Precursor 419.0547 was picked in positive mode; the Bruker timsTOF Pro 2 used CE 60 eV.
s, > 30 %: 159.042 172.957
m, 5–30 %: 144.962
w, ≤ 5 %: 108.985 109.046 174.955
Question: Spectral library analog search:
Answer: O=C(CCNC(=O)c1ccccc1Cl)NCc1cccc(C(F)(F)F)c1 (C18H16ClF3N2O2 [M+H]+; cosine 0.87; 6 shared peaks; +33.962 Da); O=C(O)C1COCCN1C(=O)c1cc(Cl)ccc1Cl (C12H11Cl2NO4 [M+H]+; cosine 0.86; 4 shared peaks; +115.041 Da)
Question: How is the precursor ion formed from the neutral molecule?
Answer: [M+H]+
Question: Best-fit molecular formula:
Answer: C18H15Cl2F3N2O2
Question: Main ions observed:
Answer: 159.042 C8H6F3+
Question: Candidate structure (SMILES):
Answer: CN(Cc1ccc(C(F)(F)F)cc1)C(=O)CNC(=O)c1ccc(Cl)cc1Cl
